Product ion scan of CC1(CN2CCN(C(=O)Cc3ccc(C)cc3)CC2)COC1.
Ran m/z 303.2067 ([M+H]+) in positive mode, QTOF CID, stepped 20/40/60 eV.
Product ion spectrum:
303.2073 999 C18H27N2O2+
105.0710 435 C8H9+
171.1502 386 C9H19N2O+
202.1235 116 C13H16NO+
128.1080 105 C7H14NO+
99.0930 101 C5H11N2+
79.0553 42 C6H7+
103.0554 34 C8H7+
77.0398 34 C6H5+
260.1652 23 C16H22NO2+
231.1506 23 C14H19N2O+
Ion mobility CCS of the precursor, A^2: 174.4
